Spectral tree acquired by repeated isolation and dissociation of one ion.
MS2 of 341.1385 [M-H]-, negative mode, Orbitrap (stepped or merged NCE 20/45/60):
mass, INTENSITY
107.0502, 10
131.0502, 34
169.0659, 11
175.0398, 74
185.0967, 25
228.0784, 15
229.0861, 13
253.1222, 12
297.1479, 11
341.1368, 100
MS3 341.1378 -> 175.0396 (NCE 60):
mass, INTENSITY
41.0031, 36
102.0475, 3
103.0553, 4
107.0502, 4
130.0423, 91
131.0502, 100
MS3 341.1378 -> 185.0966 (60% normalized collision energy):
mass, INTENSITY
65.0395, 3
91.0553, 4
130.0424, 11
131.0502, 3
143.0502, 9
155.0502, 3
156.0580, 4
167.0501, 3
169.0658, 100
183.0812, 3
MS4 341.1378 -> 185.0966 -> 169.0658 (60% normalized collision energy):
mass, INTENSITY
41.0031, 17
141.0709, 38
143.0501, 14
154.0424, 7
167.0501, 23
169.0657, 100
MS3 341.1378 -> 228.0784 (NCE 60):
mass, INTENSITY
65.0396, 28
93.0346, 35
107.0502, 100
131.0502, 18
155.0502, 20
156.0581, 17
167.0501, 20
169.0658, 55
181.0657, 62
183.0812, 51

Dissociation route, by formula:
C20H21O5- -(C10H14O2)-> C10H7O3-
C20H21O5- -(C7H8O4)-> C13H13O- -(CH4)-> C12H9O-
C20H21O5- -(C6H9O2)-> C14H12O3-
Based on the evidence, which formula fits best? C20H22O5. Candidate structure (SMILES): C=CC(C)(CC1CC(C)C(=O)O1)c1c(O)c2c(C)cccc2oc1=O.
